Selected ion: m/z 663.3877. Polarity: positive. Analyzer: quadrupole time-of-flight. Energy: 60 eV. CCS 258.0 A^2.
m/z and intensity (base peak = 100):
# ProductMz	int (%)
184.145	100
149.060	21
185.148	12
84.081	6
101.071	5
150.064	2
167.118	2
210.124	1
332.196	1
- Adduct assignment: [2M+H]+
- What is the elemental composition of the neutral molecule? C18H25N3O3
- Label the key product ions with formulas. 184.145 C9H18N3O+, 149.060 C9H9O2+, 84.081 C5H10N+
- Informative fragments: 84.081 = tetrahydropyridinium (piperidine type)
- Compound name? 1-[1-(5-ethyl-2-hydroxybenzoyl)piperidin-4-yl]-1,3-diazinan-2-one
- Structural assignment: C(C)c1ccc(O)c(C(=O)N2CCC(N3CCCNC3=O)CC2)c1
